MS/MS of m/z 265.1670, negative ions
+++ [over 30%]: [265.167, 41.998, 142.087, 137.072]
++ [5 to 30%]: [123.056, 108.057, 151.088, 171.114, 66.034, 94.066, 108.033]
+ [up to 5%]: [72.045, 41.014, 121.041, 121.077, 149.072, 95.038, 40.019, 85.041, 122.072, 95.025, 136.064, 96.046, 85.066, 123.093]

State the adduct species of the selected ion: [M-H]-
Q: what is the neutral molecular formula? C13H22N4O2
Which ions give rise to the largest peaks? 142.087 C7H12NO2-, 108.057 C5H6N3-, 94.066 C6H8N-, 66.034 C4H4N-, 41.998 CNO-
Molecular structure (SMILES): CC(C)CC(O)CNC(=O)Cn1cc(C2CC2)nn1
Which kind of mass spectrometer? Orbitrap ID-X, MSn scans merged into one pseudo-MS2
Which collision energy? NCE 20/30/40/60 merged
